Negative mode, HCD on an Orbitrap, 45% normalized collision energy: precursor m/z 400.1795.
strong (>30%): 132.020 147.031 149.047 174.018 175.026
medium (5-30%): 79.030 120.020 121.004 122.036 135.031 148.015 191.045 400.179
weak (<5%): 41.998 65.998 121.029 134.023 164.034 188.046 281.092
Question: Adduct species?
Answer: [M-H]-
Question: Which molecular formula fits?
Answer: C23H23N5O2
Question: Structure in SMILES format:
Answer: O=C(Cn1ncc2c(=O)[nH]cnc21)NC(CCCc1ccccc1)c1ccccc1
